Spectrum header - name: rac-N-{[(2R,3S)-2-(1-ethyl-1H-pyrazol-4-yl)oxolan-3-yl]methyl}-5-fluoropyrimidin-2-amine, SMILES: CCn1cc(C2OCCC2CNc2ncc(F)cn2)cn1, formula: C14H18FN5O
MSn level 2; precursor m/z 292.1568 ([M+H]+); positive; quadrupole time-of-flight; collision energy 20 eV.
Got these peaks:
strong (>30%): 167.119 [C9H15N2O+]
medium (5-30%): 126.047 [C5H5FN3+] 179.119 [C10H15N2O+]
